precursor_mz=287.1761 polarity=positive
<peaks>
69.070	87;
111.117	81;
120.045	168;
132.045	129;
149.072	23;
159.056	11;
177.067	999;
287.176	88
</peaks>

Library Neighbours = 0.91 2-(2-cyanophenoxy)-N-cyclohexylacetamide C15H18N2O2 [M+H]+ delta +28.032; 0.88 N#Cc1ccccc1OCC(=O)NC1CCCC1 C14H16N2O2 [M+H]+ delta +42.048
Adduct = [M+H]+
Candidate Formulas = C8H24FN6O2P (+2.0 ppm), C17H22N2O2 (+2.4 ppm), C12H23ClN6 (+5.4 ppm), C11H24F2N2O4 (-5.6 ppm); 16 CHNOPSFCl formulas within 10 ppm
Formula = C17H22N2O2
Precursor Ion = C17H23N2O2+
Fragments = 177.067 C9H9N2O2+, 132.045 C8H6NO+, 120.045 C7H6NO+, 111.117 C8H15+, 69.070 C5H9+
Smiles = N#Cc1ccccc1OCC(=O)NC1CCCCCCC1
Instrument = Bruker timsTOF Pro 2
Collision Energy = 20 eV
Ccs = 172.0
